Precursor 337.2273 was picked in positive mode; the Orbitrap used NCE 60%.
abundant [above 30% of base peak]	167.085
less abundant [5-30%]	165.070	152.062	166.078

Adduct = [M+H]+
Formula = C22H28N2O
Smiles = CC(C)(C)NC(=O)C1CCN(C(c2ccccc2)c2ccccc2)C1
